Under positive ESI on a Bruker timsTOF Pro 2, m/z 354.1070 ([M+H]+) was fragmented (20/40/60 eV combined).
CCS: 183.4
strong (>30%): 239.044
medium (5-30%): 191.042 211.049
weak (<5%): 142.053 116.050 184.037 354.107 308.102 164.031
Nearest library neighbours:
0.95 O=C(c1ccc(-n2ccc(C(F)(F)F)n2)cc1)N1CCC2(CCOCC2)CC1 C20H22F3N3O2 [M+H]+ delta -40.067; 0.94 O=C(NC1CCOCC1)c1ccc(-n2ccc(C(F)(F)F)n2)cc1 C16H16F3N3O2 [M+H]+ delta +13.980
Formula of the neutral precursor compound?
C16H14F3N3O3
Key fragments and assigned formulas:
239.044 C13H7N2O3+, 211.049 C10H6F3N2+, 142.053 C9H6N2+
Enter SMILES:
O=C(O)C1CCCN1C(=O)c1ccc(-n2ccc(C(F)(F)F)n2)cc1
